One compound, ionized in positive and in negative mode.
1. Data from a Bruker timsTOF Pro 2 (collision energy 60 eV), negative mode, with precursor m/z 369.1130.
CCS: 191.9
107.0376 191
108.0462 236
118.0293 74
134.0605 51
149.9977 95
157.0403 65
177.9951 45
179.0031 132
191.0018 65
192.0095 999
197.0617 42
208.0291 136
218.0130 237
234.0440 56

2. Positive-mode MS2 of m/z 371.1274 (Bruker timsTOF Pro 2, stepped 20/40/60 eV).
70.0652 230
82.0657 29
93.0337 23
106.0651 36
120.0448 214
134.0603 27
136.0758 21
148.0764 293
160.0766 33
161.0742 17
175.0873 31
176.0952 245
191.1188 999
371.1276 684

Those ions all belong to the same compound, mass 370.1203 from 369.1130 as [M-H]-, 370.1201 from 371.1274 as [M+H]+.
What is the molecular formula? C19H19ClN4O2
Main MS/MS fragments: from the [M+H]+ precursor, 191.1188 C11H15N2O+; 148.0764 C9H10NO+; 120.0448 C7H6NO+; 106.0651 C7H8N+; 70.0652 C4H8N+
So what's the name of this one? 7-chloro-2-{[4-(2-hydroxyphenyl)piperazin-1-yl]methyl}-3,4-dihydroquinazolin-4-one
In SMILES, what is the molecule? O=c1[nH]c(CN2CCN(c3ccccc3O)CC2)nc2cc(Cl)ccc12
